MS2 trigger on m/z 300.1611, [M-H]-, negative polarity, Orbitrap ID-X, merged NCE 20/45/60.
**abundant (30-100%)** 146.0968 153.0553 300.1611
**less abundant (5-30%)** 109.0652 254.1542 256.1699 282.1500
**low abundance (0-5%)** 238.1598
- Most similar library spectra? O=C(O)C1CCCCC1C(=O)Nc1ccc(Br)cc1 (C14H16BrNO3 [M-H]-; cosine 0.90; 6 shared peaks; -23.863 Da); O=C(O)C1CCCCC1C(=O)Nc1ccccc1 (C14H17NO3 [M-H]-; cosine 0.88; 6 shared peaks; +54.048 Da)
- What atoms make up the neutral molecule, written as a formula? C18H23NO3
- Precursor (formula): C18H22NO3-
- Any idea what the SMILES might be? O=C(O)C1CCCCC1C(=O)Nc1cccc2c1CCCC2
- What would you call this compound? 2-(5,6,7,8-tetrahydronaphthalen-1-ylcarbamoyl)cyclohexanecarboxylic acid
